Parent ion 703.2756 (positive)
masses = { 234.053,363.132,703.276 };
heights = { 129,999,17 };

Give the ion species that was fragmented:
[2M+Na]+
Top-ranked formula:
C19H20N2O4
Write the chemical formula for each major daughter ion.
363.132 C19H20N2NaO4+; 234.053 C13H9NNaO2+
Elucidated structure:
N1(C(=O)c2cc(-c3ccccc3)c(C)[nH]c2=O)CCCC(C(=O)O)C1
Instrument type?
Bruker timsTOF Pro 2
CE:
stepped 20/40/60 eV
Collision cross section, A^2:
270.5
